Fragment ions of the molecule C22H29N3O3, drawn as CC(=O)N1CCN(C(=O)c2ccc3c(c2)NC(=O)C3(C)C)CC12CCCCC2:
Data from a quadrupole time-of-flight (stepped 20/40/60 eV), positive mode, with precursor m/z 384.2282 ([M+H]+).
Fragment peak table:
x=85.077 y=5.0 | x=117.058 y=7.0 | x=132.081 y=7.9 | x=145.053 y=8.2 | x=160.077 y=35.4 | x=173.048 y=4.3 | x=179.155 y=24.4 | x=188.072 y=100.0 | x=231.114 y=8.6 | x=290.151 y=18.8 | x=299.177 y=6.7 | x=384.230 y=39.9
CCS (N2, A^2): 197.9
